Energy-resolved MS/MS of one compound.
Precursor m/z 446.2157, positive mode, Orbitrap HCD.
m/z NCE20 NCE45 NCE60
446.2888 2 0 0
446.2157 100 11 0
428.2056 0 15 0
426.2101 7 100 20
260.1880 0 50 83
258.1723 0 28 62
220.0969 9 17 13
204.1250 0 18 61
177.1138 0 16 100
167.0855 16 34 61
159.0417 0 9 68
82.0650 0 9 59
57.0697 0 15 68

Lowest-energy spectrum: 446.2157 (C23H27F3N5O+) on top. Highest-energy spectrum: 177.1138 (C9H13N4+) on top.
Q: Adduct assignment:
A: [M+H]+
Q: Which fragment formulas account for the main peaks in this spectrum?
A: 428.2056 C23H25F3N5+; 426.2101 C23H26F2N5O+; 177.1138 C9H13N4+; 159.0417 C8H6F3+; 82.0650 C5H8N+; 57.0697 C4H9+
Q: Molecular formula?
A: C23H26F3N5O
Q: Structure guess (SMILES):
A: c1cc(C(C)(C)C)nn2c(C3CCN(C(=O)Cc4cccc(C(F)(F)F)c4)CC3)nnc12
